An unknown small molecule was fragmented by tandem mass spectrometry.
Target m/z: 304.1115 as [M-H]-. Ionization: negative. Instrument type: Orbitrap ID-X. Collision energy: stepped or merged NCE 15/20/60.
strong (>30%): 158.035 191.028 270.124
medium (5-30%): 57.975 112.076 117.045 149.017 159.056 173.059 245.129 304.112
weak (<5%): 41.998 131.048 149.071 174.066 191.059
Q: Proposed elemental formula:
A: C15H19N3O2S
Q: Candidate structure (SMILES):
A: C1CCCC1C(=O)NC(=S)Nc1ccc(NC(C)=O)cc1
